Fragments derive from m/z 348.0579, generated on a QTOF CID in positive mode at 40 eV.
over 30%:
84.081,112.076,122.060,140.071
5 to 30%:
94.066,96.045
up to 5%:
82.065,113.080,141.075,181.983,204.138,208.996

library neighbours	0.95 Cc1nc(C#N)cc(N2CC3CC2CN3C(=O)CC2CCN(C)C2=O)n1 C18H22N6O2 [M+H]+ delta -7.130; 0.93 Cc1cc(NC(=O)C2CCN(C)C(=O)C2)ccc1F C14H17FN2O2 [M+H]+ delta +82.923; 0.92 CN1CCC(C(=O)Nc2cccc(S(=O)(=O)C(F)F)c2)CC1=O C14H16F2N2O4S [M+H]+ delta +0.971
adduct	[M+H]+
neutral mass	347.0495
candidate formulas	C22H9N3S (-3.2 ppm), C16H14ClN3O2S (+3.2 ppm), C10H16ClF2N3O4S (-3.4 ppm), C12H20Cl2FNO3S (-5.4 ppm), C11H12ClF2N7S (-7.3 ppm); 110 CHNOPSFCl formulas within 10 ppm
formula	C16H14ClN3O2S
fragments	112.076 C6H10NO+; 96.045 C5H6NO+; 94.066 C6H8N+; 84.081 C5H10N+
smiles	c1ccc2c(Cl)c(-c3noc(C4CCN(C)C(=O)C4)n3)sc2c1
